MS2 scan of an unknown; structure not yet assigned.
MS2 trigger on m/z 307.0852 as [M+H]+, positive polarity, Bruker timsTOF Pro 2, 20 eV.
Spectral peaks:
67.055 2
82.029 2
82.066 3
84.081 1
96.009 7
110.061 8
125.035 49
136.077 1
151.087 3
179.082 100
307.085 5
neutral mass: 306.0771
formula: C15H15ClN2O3
rdbe: 9
groups: amide, benzene ring, piperidine, aryl chloride
smiles: O=C(c1ccon1)N1CCC(Oc2ccccc2Cl)CC1
name: 4-(2-chlorophenoxy)-1-(1,2-oxazole-3-carbonyl)piperidine
